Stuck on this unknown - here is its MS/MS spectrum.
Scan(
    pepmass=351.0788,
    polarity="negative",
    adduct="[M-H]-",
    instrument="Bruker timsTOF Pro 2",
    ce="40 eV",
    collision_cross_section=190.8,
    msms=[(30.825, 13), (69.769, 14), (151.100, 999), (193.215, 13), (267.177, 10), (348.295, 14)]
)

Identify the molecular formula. C16H18Cl2N4O. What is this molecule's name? 3-(2,4-dichlorophenyl)-1-[3-(4H-1,2,4-triazol-3-yl)piperidin-1-yl]propan-1-one. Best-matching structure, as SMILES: O=C(CCc1ccc(Cl)cc1Cl)N1CCCC(c2nnc[nH]2)C1.
